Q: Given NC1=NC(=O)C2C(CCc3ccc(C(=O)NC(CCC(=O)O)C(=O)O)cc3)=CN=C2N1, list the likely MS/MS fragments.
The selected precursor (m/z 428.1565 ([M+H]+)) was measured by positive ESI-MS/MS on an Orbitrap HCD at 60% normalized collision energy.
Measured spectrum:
Product m/z	Relative intensity	Annotation
119.0489	6	C8H7O+
121.0392	2	C6H5N2O+
146.0348	3	C7H4N3O+
163.0613	100	C7H7N4O+
